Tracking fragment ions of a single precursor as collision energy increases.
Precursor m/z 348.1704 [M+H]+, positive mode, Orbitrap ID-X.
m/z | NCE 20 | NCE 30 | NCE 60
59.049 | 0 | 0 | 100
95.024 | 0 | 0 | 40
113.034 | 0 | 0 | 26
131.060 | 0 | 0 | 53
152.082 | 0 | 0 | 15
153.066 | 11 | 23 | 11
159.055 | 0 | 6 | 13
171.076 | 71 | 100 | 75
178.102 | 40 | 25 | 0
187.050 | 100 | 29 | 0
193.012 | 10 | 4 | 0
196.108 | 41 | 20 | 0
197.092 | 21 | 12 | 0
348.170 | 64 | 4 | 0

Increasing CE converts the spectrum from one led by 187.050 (C10H7N2O2+) to one led by 59.049 (C3H7O+).
fragments	197.092 C9H13N2O3+, 196.108 C9H14N3O2+, 187.050 C10H7N2O2+, 178.102 C11H13FN+, 159.055 C9H7N2O+, 153.066 C7H9N2O2+, 152.082 C7H10N3O+, 95.024 C4H3N2O+
formula	C18H22FN3O3
smiles	COCCn1ccc(C(=O)N2CCOC(c3cccc(F)c3)C2C)n1
